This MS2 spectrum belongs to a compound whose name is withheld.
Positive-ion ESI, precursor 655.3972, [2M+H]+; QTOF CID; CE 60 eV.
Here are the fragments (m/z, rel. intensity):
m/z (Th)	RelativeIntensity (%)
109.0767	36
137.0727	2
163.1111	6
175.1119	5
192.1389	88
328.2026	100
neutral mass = 327.1947
precursor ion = C38H51N6O4+
fragments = 328.2026 C19H26N3O2+, 192.1389 C12H18NO+, 175.1119 C12H15O+, 163.1111 C11H15O+, 109.0767 C6H9N2+
formula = C19H25N3O2
rdbe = 9
groups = amide; methoxy; benzene ring; pyrazole
smiles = COc1ccc2c(c1)C(C)CN(C(=O)Cc1c(C)n[nH]c1C)CC2
